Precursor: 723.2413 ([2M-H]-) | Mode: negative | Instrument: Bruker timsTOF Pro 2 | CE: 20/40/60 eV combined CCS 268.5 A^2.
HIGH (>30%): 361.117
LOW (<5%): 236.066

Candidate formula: C19H17F3N2O2.
